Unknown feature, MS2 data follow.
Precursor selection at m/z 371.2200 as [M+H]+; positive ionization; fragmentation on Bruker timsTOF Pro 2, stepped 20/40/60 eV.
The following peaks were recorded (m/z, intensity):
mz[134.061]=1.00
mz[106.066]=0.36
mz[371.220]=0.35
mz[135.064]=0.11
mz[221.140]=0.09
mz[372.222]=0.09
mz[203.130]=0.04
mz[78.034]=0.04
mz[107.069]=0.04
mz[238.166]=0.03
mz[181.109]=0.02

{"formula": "C19H26N6O2", "name": "N-{[(2R,4R)-1-[6-(dimethylamino)pyrimidin-4-yl]-4-hydroxypyrrolidin-2-yl]methyl}-3-(pyridin-2-yl)propanamide", "smiles": "CN(C)c1cc(N2CC(O)CC2CNC(=O)CCc2ccccn2)ncn1"}
